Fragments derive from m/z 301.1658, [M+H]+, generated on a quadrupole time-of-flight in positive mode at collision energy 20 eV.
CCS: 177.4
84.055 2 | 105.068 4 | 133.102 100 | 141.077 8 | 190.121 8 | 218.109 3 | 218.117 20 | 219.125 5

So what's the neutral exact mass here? 300.1586
Elemental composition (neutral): C16H20N4O2
Parent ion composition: C16H21N4O2+
Report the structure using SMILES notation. C(=O)(CNC(=O)C(C)(C)c1ccc(C)cc1)Nc1cn[nH]c1
